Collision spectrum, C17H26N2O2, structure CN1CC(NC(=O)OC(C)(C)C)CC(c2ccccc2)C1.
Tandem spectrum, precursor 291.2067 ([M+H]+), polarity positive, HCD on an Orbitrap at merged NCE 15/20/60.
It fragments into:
strong (>30%): 235.1440 [C13H19N2O2+] 174.1277 [C12H16N+]
medium (5-30%): 291.2066 [C17H27N2O2+] 117.0696 [C9H9+] 91.0539 [C7H7+]
weak (<5%): 191.1541 [C12H19N2+] 133.0884 [C9H11N+] 131.0853 [C10H11+] 70.0648 [C4H8N+] 44.0493 [C2H6N+]
